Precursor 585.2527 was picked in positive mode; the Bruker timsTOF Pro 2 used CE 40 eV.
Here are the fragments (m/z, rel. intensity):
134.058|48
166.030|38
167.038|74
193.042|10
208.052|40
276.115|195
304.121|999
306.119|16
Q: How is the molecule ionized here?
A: [2M+Na]+
Q: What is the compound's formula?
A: C12H19N5OS
Q: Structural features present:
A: lactam; thioether
Q: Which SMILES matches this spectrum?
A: O=C1NCCCCC1Sc1nnnn1C1CCCC1
